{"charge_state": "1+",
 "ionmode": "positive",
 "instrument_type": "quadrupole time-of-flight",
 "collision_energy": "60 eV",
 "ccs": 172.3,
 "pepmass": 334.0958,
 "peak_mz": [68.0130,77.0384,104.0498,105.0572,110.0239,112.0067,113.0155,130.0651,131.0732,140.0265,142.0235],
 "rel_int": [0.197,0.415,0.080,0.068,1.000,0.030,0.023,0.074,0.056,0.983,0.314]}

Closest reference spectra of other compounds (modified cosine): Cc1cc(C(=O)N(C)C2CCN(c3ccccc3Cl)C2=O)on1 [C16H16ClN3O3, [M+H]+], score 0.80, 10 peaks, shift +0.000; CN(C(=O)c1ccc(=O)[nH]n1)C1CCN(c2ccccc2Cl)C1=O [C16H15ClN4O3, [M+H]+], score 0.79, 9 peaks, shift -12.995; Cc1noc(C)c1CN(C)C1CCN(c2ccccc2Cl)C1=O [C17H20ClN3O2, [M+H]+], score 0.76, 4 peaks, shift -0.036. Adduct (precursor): [M+H]+. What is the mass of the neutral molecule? 333.0880. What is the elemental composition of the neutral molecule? C16H16ClN3O3. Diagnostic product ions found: 77.0384 = phenyl. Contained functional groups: amide, lactam, benzene ring, aryl chloride. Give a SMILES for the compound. c1(Cl)ccccc1N1CCC(N(C)C(=O)c2ncoc2C)C1=O.
